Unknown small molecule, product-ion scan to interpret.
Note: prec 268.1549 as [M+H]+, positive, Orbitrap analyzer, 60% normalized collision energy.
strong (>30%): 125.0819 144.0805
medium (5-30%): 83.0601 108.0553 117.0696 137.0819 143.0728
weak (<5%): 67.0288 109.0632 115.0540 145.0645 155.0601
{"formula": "C15H17N5", "smiles": "Cc1cc(N)nc(NCCc2c[nH]c3ccccc23)n1"}
